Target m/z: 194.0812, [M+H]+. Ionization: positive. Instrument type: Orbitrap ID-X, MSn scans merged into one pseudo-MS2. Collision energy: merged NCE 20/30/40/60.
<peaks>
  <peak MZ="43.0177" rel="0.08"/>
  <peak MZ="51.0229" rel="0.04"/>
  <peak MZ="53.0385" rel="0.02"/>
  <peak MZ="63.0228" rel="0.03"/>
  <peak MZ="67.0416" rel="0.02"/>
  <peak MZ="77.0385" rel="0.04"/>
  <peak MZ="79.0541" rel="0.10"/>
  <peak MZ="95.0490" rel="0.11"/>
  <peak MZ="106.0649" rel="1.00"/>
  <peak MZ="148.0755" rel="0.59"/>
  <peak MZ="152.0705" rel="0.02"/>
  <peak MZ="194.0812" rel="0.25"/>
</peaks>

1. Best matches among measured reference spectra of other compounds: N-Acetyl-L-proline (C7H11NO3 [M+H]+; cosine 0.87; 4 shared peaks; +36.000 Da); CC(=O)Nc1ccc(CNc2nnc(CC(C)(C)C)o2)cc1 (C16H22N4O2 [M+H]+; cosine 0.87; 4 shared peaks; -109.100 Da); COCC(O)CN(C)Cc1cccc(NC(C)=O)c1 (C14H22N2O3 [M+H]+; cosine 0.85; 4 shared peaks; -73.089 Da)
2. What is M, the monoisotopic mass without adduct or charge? 193.0739
3. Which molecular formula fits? C10H11NO3
4. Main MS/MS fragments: 148.0755 C9H10NO+, 106.0649 C7H8N+, 79.0541 C6H7+
5. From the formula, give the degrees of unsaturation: 6
6. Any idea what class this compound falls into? Benzenoids > Benzene and substituted derivatives
7. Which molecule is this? actarit
8. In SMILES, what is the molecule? CC(=O)Nc1ccc(CC(=O)O)cc1
